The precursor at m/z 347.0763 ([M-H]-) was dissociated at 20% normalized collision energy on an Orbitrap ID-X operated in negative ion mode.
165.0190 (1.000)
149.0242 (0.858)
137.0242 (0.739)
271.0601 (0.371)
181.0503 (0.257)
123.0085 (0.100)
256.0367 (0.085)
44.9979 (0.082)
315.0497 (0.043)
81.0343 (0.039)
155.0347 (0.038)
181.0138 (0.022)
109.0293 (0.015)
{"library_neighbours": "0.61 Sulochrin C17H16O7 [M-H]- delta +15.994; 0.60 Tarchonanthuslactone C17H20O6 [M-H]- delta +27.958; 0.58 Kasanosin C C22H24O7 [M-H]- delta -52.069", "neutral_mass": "348.0845", "formula": "C17H16O8", "fragments": "271.0601 C15H11O5-, 181.0503 C9H9O4-, 165.0190 C8H5O4-, 149.0242 C8H5O3-, 137.0242 C7H5O3-", "class": "Benzenoids > Benzene and substituted derivatives > Diphenylethers", "smiles": "COC(=O)c1c(O)cc(C)cc1Oc1c(OC)cc(O)cc1C(=O)O"}
